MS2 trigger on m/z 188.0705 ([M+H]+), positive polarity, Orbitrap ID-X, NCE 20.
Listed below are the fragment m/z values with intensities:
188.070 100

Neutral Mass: 187.0633
Candidate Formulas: C11H9NO2 (-0.6 ppm), C6H10ClN5 (+4.0 ppm)
Formula: C11H9NO2
